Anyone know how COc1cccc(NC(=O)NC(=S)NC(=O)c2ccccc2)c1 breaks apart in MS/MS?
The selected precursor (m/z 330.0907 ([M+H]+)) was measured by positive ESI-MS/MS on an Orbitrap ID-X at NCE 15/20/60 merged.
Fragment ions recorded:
105.0332 100 C7H5O+
181.0430 43 C8H9N2OS+
95.0488 20 C6H7O+
122.0598 17 C7H8NO+
124.0755 4 C7H10NO+
77.0384 4 C6H5+
79.0539 3 C6H7+
